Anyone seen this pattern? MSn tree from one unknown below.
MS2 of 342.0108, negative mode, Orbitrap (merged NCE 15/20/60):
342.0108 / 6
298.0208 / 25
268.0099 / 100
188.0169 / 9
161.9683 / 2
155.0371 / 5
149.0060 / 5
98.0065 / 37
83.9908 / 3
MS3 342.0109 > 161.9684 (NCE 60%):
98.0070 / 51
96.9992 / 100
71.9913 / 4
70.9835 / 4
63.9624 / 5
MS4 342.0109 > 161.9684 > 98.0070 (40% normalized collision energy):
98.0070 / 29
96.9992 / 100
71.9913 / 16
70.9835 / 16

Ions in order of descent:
C13H12NO6S2- -(C9H8O4)-> C4H4NO2S2- -(O2S)-> C4H4NS-
{"adduct": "[M-H]-", "formula": "C13H13NO6S2", "smiles": "COc1cc(S(=O)(=O)Nc2ccsc2)cc(C(=O)O)c1OC"}
